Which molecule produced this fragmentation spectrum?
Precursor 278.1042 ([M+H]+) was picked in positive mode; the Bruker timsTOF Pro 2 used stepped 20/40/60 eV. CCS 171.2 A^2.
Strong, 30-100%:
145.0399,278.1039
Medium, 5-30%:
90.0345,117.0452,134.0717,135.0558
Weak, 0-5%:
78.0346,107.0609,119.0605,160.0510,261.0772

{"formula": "C15H11N5O", "smiles": "O=C(Nc1ccc2c[nH]nc2c1)c1cnn2ccccc12"}
